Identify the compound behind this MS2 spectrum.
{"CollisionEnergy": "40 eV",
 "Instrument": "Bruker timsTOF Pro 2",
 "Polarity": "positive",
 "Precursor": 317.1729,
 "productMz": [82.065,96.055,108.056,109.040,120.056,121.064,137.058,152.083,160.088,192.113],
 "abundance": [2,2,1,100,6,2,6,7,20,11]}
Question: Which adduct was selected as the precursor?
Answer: [M+H]+
Question: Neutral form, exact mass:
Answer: 316.1648
Question: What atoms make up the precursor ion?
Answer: C15H21N6O2+
Question: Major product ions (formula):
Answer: 192.113 C10H14N3O+, 160.088 C9H10N3+, 152.083 C7H10N3O+, 120.056 C6H6N3+, 109.040 C5H5N2O+
Question: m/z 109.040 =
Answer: C5H5N2O+
Question: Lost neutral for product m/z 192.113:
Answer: C5H7N3O
Question: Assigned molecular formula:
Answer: C15H20N6O2
Question: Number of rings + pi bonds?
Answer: 9
Question: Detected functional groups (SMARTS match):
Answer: amide, methoxy, pyrrolidine, pyrazole, pyrimidine
Question: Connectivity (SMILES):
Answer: COC1CC(CNC(=O)c2cnn(C)c2)N(c2ccncn2)C1
Question: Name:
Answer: N-{[(2R,4R)-4-methoxy-1-(pyrimidin-4-yl)pyrrolidin-2-yl]methyl}-1-methyl-1H-pyrazole-4-carboxamide
